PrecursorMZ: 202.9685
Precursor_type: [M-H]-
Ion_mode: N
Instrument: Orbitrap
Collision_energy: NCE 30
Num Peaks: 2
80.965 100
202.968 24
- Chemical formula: C3H8O6S2
- Can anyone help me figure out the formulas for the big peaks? 80.965 HO3S-
- For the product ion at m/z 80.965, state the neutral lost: C3H6O3S
- Which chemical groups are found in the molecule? sulfonic acid
- SMILES: O=S(=O)(O)CCCS(=O)(=O)O
- Name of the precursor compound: Eprodisate
